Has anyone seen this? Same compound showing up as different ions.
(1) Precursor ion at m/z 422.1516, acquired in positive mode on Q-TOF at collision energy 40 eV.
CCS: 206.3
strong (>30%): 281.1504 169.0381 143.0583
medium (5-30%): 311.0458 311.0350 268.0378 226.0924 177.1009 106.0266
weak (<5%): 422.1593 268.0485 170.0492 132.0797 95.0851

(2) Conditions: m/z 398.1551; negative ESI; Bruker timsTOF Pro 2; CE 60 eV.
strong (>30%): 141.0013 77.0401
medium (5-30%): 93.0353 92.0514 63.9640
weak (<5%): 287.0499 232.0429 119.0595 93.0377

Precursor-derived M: 399.1624 from 422.1516 as [M+Na]+; 399.1624 from 398.1551 as [M-H]-.
Formula: C21H25N3O3S
Fragments: from the [M-H]- precursor, 141.0013 C6H5O2S-; 93.0353 C6H5O-; 92.0514 C6H6N-; 77.0401 C6H5-; 63.9640 O2S-
Smiles: O=C(NCc1ccccc1NS(=O)(=O)c1ccccc1)N1CC(CC2CC2)C1
